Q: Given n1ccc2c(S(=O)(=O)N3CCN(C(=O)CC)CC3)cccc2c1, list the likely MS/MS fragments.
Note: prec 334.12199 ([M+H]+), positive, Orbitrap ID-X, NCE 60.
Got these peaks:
44.04933 15
56.04924 12
57.03325 20
85.07567 90
86.08349 16
129.05693 100
130.06476 44
146.05969 56
